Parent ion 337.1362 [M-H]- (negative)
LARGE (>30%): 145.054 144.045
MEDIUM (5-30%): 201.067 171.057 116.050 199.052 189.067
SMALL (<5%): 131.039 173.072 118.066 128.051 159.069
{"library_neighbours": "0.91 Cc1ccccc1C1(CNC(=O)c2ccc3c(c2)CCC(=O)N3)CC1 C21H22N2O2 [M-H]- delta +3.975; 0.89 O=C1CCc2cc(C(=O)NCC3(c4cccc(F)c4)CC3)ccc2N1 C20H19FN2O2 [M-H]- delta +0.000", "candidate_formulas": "C20H19FN2O2 (+1.2 ppm), C18H24FO3P (-3.6 ppm), C23H18N2O (+4.6 ppm), C18H18F4N2 (+8.5 ppm), C10H23N6O5P (-9.7 ppm); 51 CHNOPSFCl formulas within 10 ppm", "formula": "C20H19FN2O2", "smiles": "O=C1CCc2cc(C(=O)NCC3(c4ccc(F)cc4)CC3)ccc2N1", "name": "N-{[1-(4-fluorophenyl)cyclopropyl]methyl}-2-oxo-1,2,3,4-tetrahydroquinoline-6-carboxamide", "instrument": "Bruker timsTOF Pro 2", "collision_energy": "60 eV", "ccs": "191.7"}
